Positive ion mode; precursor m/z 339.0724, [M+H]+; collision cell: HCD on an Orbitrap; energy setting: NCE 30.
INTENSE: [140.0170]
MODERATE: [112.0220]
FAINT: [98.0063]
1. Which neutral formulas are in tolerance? C16H10N4O5 (0.0 ppm), C14H12F2N4O2S (+0.7 ppm), C9H7F5N8O (-3.5 ppm), C11H10F4N4O4 (+3.9 ppm); 53 CHNOPSFCl formulas within 5 ppm
2. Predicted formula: C14H12F2N4O2S
3. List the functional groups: pyridine; thiazole
4. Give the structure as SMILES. FC(F)COc1ncccc1-c1noc(CCc2nccs2)n1
